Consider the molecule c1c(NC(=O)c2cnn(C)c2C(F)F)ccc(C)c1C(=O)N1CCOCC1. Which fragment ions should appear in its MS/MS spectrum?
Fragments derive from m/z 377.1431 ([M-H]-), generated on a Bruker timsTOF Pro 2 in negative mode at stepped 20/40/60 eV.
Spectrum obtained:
LARGE, 30-100%: [377.1436, 337.1315]
MEDIUM, 5-30%: [131.0428, 111.0369, 91.0306, 309.1359, 216.0949, 357.1380]
Ion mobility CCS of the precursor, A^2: 190.5
